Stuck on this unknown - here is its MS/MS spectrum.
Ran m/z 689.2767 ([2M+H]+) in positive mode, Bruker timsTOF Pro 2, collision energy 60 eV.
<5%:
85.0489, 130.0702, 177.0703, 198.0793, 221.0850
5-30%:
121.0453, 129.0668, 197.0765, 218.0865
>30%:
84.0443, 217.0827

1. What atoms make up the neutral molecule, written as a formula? C19H18F2N2O2
2. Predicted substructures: amide, lactam, benzene ring, aryl fluoride
3. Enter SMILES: O=C1CCC(C(=O)NC(Cc2cccc(F)c2)c2cccc(F)c2)N1
